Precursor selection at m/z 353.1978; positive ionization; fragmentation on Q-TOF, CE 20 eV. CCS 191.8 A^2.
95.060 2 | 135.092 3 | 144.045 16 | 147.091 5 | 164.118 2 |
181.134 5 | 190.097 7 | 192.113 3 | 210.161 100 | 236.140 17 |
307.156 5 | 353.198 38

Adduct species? [M+H]+. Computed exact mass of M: 352.1899. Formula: C20H24N4O2. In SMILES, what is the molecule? CCOCC1CN(C(=O)c2cc3ccccc3[nH]2)CC1c1cnn(C)c1.
